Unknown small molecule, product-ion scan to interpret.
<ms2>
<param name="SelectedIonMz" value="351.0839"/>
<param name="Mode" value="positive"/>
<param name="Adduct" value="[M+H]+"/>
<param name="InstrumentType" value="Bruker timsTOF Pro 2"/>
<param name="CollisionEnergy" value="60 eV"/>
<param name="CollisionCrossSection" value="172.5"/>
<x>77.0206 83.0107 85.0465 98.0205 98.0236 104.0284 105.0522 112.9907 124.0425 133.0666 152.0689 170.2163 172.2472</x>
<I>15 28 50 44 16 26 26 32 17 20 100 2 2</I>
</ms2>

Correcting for [M+H]+, the parent compound comes out at 351.0839 - 1.0073 = 350.0766 Da.
Accurate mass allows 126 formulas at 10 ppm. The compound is C13H14ClF3N4O2 (+2.5 ppm, 7 rings plus double bonds).
Explaining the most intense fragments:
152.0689 C6H9F3N+, loss of C7H6ClN3O2
105.0522 C5H7F2+, loss of C8H8ClFN4O2
98.0205 C2H3F3N+, loss of C11H12ClN3O2
83.0107 C2H2F3+, loss of C11H13ClN4O2
77.0206 C3H3F2+, loss of C10H12ClFN4O2
Rough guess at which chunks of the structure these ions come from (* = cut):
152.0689 *C1CCC(C(F)(F)F)N(*)C1
83.0107 *C(*)C(F)(F)F
The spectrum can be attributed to N-[1-acetyl-6-(trifluoromethyl)piperidin-3-yl]-5-chloropyrimidine-4-carboxamide, C13H14ClF3N4O2, CC(=O)N1CC(NC(=O)c2ncncc2Cl)CCC1C(F)(F)F.
Caveat: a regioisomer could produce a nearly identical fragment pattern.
